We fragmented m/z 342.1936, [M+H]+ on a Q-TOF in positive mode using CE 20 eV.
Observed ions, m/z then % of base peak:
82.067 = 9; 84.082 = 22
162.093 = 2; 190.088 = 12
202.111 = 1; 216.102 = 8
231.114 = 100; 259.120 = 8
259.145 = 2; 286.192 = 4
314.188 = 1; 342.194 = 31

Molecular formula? C18H23N5O2
Compound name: 7-methyl-4-[5-methyl-1-(piperidin-4-yl)-1H-1,2,3-triazole-4-carbonyl]-3,4-dihydro-2H-1,4-benzoxazine
Inferred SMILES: Cc1ccc2c(c1)OCCN2C(=O)c1nnn(C2CCNCC2)c1C
